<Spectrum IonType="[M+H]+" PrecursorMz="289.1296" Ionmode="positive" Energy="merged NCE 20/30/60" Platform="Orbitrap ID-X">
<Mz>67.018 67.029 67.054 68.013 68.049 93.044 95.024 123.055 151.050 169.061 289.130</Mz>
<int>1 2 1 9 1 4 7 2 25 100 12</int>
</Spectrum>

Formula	C14H16N4O3
Smiles	COc1ncccc1N(C)C(=O)c1cc2n(n1)CCCO2
